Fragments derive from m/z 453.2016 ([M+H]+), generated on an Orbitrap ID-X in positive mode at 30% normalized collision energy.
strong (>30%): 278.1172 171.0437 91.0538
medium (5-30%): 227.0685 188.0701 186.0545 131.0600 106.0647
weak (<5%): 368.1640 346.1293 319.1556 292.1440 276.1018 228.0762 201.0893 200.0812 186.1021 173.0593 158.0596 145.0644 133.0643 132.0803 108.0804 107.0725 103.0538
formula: C26H24N6O2
smiles: CC1=C(C(=O)Nc2ccccc2C)C(c2ccccc2OCc2ccccc2)n2nnnc2N1
